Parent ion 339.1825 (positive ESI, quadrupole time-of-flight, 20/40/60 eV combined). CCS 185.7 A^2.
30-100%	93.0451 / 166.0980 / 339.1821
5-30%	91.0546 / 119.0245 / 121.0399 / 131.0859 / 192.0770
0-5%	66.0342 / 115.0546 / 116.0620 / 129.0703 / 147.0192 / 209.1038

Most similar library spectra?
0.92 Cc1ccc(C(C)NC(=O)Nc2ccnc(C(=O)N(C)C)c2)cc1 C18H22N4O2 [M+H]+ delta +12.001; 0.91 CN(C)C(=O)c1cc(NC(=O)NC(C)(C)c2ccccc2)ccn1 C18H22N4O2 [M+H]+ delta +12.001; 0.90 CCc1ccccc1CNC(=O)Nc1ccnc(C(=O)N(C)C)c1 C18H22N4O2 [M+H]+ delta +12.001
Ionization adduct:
[M+H]+
Molecule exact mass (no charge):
338.1743
Based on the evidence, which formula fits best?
C19H22N4O2
Q: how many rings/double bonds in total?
11
Molecule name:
4-({[cyclopropyl(phenyl)methyl]carbamoyl}amino)-N,N-dimethylpyridine-2-carboxamide
Elucidated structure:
CN(C)C(=O)c1cc(NC(=O)NC(c2ccccc2)C2CC2)ccn1
